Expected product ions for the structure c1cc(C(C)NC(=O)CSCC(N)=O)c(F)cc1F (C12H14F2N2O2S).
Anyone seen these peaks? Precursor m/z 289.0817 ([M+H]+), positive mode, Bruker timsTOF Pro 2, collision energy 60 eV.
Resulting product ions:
{"msms": [
  {"mz": 141.053, "intensity": 11},
  {"mz": 141.048, "intensity": 3},
  {"mz": 129.049, "intensity": 3},
  {"mz": 129.044, "intensity": 3},
  {"mz": 121.045, "intensity": 39},
  {"mz": 101.039, "intensity": 100},
  {"mz": 95.031, "intensity": 10},
  {"mz": 75.023, "intensity": 13}
]}
Ion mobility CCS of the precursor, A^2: 164.1
